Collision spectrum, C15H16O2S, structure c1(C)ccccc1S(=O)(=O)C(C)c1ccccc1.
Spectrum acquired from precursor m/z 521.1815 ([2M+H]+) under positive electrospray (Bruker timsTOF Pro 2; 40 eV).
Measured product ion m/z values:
93.0710   16, 105.0701   10, 108.0578   13, 111.0264   8, 157.0321   100
